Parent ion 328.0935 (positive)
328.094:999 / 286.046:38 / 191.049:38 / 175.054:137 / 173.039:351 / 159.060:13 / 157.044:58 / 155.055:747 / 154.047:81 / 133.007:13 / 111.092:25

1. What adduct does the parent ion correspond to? [M+H]+
2. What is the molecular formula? C14H15F2N3O2S
3. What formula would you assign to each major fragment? 286.046 C11H10F2N3O2S+; 154.047 C8H6F2N+
4. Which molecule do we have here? 4,6-difluoro-1-{[1-(propan-2-yl)-1H-imidazol-4-yl]sulfonyl}-2,3-dihydro-1H-indole
5. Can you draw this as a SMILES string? CC(C)n1cnc(S(=O)(=O)N2CCc3c(F)cc(F)cc32)c1
6. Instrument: Bruker timsTOF Pro 2
7. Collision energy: 20 eV
